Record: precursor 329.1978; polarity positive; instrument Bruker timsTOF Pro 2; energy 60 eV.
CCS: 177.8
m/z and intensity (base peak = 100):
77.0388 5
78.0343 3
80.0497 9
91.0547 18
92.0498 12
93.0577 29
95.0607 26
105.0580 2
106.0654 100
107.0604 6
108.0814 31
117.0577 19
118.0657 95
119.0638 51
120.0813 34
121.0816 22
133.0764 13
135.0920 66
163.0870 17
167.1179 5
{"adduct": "[M+H]+", "formula": "C18H24N4O2", "smiles": "CCc1cnccc1CNC(=O)C1CCCOC1c1cnn(C)c1"}
